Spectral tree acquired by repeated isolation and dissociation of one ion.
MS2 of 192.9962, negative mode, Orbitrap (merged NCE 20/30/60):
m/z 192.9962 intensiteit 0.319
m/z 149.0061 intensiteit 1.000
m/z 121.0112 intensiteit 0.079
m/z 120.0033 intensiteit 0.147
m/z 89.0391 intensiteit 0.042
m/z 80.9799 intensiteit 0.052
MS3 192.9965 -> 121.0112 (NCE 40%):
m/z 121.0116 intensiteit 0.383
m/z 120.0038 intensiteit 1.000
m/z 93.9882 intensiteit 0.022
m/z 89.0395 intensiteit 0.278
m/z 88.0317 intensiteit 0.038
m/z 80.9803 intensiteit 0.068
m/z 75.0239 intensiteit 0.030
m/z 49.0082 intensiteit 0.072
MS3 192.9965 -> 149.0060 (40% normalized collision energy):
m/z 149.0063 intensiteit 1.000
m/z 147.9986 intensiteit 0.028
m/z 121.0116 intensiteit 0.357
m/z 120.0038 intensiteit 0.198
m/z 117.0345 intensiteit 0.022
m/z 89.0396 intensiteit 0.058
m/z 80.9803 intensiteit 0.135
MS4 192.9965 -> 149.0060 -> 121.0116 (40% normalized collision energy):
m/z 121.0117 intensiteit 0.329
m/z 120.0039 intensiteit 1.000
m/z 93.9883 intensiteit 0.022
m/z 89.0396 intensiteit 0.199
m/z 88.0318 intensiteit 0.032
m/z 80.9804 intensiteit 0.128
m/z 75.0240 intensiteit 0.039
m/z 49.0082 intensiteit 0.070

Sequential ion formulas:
C9H5O3S- -(C2O3)-> C7H5S-
C9H5O3S- -(CO2)-> C8H5OS- -(CO)-> C7H5S-
Which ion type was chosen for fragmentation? [M-H]-
What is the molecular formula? C9H6O3S
Output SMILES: O=C(O)c1cc(O)c2sccc2c1
